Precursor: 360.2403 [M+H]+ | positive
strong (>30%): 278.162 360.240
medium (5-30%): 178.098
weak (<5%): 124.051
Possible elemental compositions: C19H29N5O2 (+2.5 ppm), C16H33ClF3N3 (+4.2 ppm), C14H30ClN9 (+4.9 ppm); 18 CHNOPSFCl formulas within 10 ppm. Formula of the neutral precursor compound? C19H29N5O2. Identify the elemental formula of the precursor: C19H30N5O2+. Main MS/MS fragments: 278.162 C13H20N5O2+; 178.098 C9H12N3O+; 124.051 C5H6N3O+. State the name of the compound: 1-{1-[6-(cyclohexyloxy)pyrazin-2-yl]piperidin-4-yl}-1,3-diazinan-2-one. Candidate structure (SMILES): O=C1NCCCN1C1CCN(c2cncc(OC3CCCCC3)n2)CC1. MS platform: Bruker timsTOF Pro 2. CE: 20 eV. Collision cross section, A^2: 193.5.
